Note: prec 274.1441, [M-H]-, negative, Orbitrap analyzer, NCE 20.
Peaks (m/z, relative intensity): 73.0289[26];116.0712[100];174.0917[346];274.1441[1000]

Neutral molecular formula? C16H21NO3
Give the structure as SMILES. CC(NC(=O)C1CCc2ccccc2C1)C(C)C(=O)O
Known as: 2-methyl-3-[(1,2,3,4-tetrahydronaphthalen-2-yl)formamido]butanoic acid
